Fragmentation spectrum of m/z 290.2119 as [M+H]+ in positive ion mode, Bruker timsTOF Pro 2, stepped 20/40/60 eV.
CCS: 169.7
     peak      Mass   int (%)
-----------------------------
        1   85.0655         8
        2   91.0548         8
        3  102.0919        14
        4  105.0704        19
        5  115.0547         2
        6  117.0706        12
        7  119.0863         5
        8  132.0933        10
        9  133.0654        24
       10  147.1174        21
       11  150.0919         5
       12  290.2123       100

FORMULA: C18H27NO2
PRECURSOR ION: C18H28NO2+
FRAGMENTS: 147.1174 C11H15+; 133.0654 C9H9O+; 117.0706 C9H9+; 105.0704 C8H9+; 102.0919 C5H12NO+
SMILES: CC1(NC(=O)CCc2ccc(C(C)(C)C)cc2)CCOC1
